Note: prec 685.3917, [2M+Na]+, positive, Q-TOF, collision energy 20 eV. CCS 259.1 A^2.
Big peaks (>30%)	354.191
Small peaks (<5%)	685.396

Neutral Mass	331.2008
Formula	C17H25N5O2
Precursor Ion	C34H50N10NaO4+
Fragments	354.191 C17H25N5NaO2+
